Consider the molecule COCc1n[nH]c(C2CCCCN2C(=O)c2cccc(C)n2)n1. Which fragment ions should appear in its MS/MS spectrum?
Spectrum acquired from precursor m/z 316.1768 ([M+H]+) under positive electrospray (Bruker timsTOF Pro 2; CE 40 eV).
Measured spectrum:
* 84.0813	0.060
* 92.0499	1.000
* 94.0657	0.036
* 110.0605	0.071
* 119.0611	0.034
* 120.0454	0.354
* 120.0816	0.048
* 133.0642	0.033
* 148.0875	0.215
* 149.0721	0.045
* 163.0876	0.028
* 189.1029	0.038
* 203.1187	0.285
* 212.1189	0.026
* 215.1181	0.041
* 230.1291	0.090
CCS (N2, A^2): 174.0
